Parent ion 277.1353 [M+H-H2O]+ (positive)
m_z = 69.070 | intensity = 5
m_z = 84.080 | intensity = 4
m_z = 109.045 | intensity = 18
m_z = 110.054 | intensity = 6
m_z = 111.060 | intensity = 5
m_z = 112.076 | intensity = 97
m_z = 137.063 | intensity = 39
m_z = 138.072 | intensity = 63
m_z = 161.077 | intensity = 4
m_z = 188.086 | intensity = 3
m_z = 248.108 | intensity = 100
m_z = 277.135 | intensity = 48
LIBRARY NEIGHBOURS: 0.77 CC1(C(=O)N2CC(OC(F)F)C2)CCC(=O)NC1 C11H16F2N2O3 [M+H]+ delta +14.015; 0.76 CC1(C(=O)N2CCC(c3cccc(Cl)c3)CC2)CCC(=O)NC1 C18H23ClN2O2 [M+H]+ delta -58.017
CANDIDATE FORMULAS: C12H20F2N2O4 (-1.8 ppm), C15H19FN2O3 (+2.1 ppm), C13H21F3N2S (+2.8 ppm), C15H22ClF3 (+8.1 ppm); 25 CHNOPSFCl formulas within 10 ppm
FORMULA: C15H19FN2O3
SMILES: CC1(C(=O)NCc2ccc(CO)c(F)c2)CCC(=O)NC1
NAME: N-{[3-fluoro-4-(hydroxymethyl)phenyl]methyl}-3-methyl-6-oxopiperidine-3-carboxamide
INSTRUMENT: Bruker timsTOF Pro 2
COLLISION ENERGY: stepped 20/40/60 eV
CCS: 172.1
